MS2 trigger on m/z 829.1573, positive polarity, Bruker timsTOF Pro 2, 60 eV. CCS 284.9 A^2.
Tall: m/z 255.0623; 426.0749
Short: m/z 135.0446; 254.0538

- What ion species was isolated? [2M+Na]+
- Which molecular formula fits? C18H17N3O6S
- What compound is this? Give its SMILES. COc1ccc(S(=O)(=O)n2nc(OC(=O)c3cccc(OC)c3)cc2N)cc1
